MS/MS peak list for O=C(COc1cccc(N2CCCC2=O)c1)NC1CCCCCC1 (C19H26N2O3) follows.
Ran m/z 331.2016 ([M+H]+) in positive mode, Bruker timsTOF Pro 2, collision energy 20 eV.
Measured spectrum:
178.0869:11|190.0871:3|217.0980:3|218.0819:7|235.1084:100|331.2018:20
Ion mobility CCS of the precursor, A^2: 181.2
